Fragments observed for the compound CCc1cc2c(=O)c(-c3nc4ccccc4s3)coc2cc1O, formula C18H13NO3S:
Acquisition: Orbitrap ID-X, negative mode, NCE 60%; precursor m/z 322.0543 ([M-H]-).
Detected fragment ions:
mass: 69.0338,119.0492,163.0387,173.0230,174.0005,250.0314,274.0490,278.0261,279.0339,306.0208,307.0287,322.0519
Relative: 3,22,6,33,100,5,4,20,6,65,19,6
